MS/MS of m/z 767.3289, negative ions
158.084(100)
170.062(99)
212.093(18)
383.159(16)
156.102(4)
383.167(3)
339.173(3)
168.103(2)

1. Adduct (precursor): [2M-H]-
2. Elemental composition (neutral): C21H24N2O5
3. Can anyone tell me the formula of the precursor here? C42H47N4O10-
4. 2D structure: O=C(O)CN(C(=O)CCNC(=O)c1ccc2ccccc2c1)C1CCOCC1
5. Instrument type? Bruker timsTOF Pro 2
6. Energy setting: 60 eV
7. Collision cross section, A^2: 270.3
